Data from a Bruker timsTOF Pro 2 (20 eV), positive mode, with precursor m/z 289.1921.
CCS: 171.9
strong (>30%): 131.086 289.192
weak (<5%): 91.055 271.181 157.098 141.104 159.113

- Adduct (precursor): [M+H]+
- Empirical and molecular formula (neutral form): C17H24N2O2
- Give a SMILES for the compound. CC(=Cc1ccccc1)CN1CCCC(O)(CC(N)=O)C1
